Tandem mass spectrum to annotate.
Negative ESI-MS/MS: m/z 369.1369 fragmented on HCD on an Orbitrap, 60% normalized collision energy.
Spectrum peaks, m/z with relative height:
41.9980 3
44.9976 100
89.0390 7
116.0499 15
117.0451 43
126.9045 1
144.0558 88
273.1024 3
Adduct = [M+HCOO]-
Neutral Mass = 324.1386
Precursor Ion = C19H18FN4O3-
Fragments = 89.0390 C7H5-
Diagnostic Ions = 41.9980 = cyanate
Formula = C18H17FN4O
Rdbe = 12
Groups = amide; benzene ring; aryl fluoride
Smiles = Cc1cccc(C(=O)NCCn2cc(-c3ccccc3)nn2)c1F
